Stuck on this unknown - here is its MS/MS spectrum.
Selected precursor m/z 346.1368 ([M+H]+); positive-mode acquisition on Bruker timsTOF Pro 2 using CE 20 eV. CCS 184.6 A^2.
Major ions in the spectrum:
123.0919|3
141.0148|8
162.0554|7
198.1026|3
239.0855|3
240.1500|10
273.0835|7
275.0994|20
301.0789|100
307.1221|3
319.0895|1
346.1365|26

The [M+H]+ assignment implies a neutral mass of 346.1368 - 1.0073 = 345.1295 Da.
Taking C18H17F2N3O2 from the 67 candidates at 10 ppm (+1.9 ppm error, RDBE 11).
Formulas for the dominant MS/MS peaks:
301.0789 C16H11F2N2O2+, loss of dimethylamine or ethylamine (C2H7N)
275.0994 C15H13F2N2O+, loss of C3H5NO
273.0835 C15H11F2N2O+, loss of C3H7NO
198.1026 C12H12N3+, loss of C6H6F2O2
141.0148 C7H3F2O+, loss of C11H15N3O
Fragmentation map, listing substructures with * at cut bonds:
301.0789 *C(=O)N1CCc2ccc(NC(=O)c3ccc(F)c(F)c3)cc21
275.0994 *N1CCc2ccc(NC(=O)c3ccc(F)c(F)c3)cc21
273.0835 *N1CCc2ccc(NC(=O)c3ccc(F)c(F)c3)cc21
141.0148 *C(=O)c1ccc(F)c(F)c1
Structure: CCNC(=O)N1CCc2ccc(NC(=O)c3ccc(F)c(F)c3)cc21 (C18H17F2N3O2).
